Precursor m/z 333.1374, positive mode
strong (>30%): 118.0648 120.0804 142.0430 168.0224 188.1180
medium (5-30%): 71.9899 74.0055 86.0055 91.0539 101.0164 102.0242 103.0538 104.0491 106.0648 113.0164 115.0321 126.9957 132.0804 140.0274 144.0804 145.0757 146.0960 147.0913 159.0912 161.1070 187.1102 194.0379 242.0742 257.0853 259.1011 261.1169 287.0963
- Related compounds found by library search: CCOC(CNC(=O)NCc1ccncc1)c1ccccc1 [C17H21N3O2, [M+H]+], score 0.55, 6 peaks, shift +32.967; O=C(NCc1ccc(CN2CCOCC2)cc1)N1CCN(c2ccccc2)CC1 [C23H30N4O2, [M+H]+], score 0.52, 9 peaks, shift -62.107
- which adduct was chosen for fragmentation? [M+H]+
- Formula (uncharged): C16H20N4O2S
- Assigned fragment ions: 168.0224 C6H6N3OS+; 144.0804 C10H10N+; 142.0430 C5H8N3S+; 120.0804 C8H10N+; 118.0648 C8H8N+
- 2D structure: CCOC(=O)c1sc(N2CCN(c3ccccc3)CC2)nc1N
- Library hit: Ethyl 4-amino-2-(4-phenylpiperazin-1-yl)-1,3-thiazole-5-carboxylate
- MS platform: Orbitrap ID-X
- CE: NCE 60%
